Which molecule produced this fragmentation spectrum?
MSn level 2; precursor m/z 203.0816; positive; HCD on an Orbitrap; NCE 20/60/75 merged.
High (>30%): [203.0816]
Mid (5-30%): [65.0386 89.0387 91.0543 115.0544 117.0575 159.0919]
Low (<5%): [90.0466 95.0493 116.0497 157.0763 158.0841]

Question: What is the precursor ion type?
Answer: [M+H]+
Question: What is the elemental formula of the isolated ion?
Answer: C11H11N2O2+
Question: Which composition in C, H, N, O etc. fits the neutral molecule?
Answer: C11H10N2O2
Question: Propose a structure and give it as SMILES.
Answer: Cc1nnc2ccc(C(=O)O)cc2c1C
Question: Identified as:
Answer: 3,4-dimethylcinnoline-6-carboxylic acid
